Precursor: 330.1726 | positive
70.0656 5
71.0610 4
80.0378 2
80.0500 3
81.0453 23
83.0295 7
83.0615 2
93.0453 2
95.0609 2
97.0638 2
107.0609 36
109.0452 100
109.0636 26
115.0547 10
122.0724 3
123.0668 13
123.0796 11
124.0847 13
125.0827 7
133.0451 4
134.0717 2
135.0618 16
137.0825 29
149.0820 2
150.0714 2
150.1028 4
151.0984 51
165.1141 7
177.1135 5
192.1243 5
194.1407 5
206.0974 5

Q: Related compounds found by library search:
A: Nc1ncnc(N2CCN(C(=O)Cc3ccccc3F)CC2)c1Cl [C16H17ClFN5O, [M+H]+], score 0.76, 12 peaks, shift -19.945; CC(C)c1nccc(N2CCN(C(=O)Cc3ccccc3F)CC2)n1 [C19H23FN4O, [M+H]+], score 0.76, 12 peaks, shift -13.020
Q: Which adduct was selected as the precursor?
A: [M+H]+
Q: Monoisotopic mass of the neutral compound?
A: 329.1652
Q: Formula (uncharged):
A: C17H20FN5O
Q: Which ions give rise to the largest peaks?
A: 151.0984 C7H11N4+, 109.0452 C7H6F+, 107.0609 C6H7N2+
Q: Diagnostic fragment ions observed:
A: 109.0452 = fluorobenzyl
Q: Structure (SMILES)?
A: N(C)c1cc(N2CCN(C(=O)Cc3ccccc3F)CC2)ncn1
Q: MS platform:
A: Bruker timsTOF Pro 2
Q: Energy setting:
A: 60 eV
Q: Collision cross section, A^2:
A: 179.4
